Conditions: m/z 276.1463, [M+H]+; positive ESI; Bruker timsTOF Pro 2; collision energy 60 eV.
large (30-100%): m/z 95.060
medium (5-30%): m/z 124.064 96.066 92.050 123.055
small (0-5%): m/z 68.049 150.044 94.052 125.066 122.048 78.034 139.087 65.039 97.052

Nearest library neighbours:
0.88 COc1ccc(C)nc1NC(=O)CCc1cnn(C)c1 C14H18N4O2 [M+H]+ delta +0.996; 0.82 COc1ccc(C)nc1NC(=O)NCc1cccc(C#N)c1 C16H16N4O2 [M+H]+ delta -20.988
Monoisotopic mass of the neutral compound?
275.1382
Candidate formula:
C13H17N5O2
Annotate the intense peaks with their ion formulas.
123.055 C6H7N2O+, 95.060 C5H7N2+, 92.050 C6H6N+
Which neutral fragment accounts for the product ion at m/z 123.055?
C7H11N3O
Proposed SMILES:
c1cc(OC)c(NC(=O)NCc2ccnn2C)nc1C
